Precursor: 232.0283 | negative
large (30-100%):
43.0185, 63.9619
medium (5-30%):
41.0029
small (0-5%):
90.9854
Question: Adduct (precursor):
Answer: [M-H]-
Question: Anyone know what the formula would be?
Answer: C8H11NO5S
Question: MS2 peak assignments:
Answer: 63.9619 O2S-; 43.0185 C2H3O-; 41.0029 C2HO-
Question: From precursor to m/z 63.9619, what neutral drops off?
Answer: C8H10NO3
Question: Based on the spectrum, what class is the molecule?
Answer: Carboxylic acids and derivatives / Amino acids, peptides, and analogues
Question: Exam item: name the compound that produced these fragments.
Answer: Sulbactam
Question: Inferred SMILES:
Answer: CC1(C)C(C(=O)O)N2C(=O)CC2S1(=O)=O
Question: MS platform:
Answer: Orbitrap ID-X
Question: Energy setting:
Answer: NCE 60%
